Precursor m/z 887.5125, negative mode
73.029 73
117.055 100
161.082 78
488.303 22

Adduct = [M+HCOO]-
Formula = C43H74N2O14
Rdbe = 8
Class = Organic oxygen compounds > Organooxygen compounds > Carbohydrates and carbohydrate conjugates
Smiles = COC1C(O)CC(=O)OC(C)CC=CC=CC(OC2CCC(N(C)C)C(C)O2)C(C)CC(CC=O)C1OC1OC(C)C(OC2CC(C)(O)C(O)C(C)O2)C(N(C)C)C1O
Name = Spiramycin
Reported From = Streptomyces ambofaciens, Streptomyces albofaciens
Instrument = Orbitrap ID-X
Collision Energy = 20% (normalized)
